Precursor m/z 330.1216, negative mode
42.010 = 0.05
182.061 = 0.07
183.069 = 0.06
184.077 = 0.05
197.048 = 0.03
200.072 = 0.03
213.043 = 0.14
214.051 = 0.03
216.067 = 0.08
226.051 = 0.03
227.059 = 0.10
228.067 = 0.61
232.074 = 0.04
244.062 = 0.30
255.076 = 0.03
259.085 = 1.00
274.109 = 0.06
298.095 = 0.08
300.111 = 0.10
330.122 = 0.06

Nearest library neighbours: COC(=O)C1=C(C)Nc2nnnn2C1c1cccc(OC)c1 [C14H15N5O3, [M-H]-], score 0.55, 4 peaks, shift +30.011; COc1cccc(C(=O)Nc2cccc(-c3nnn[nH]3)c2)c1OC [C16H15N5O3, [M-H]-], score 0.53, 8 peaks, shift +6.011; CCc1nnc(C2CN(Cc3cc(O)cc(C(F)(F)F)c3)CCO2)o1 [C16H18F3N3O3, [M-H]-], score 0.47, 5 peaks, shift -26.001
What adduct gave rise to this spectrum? [M-H]-
Deduce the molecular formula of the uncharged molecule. C15H17N5O4
Give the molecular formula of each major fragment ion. 300.111 C14H14N5O3-; 298.095 C14H12N5O3-; 228.067 C13H10NO3-; 184.077 C12H10NO-; 183.069 C12H9NO-
Which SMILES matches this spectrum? COC(=O)C1=C(C)Nc2nnnn2C1c1ccc(OC)cc1OC
MS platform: Orbitrap ID-X
Which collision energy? 30% (normalized)
